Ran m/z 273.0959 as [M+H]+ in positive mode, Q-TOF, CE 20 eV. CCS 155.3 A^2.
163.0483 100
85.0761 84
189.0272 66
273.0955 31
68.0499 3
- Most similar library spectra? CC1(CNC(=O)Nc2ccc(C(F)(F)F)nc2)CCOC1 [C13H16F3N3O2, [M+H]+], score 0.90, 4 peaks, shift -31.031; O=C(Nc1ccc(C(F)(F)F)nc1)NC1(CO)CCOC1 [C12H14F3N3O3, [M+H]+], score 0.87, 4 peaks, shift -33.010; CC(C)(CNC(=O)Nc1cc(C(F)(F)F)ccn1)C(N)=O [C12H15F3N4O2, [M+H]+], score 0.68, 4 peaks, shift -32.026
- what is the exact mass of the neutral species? 272.0885
- Elemental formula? C11H11F3N4O
- Which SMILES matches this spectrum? c1cc(C(F)(F)F)cc(NC(=O)NCCCC#N)n1
- Which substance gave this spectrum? 3-(3-cyanopropyl)-1-[4-(trifluoromethyl)pyridin-2-yl]urea
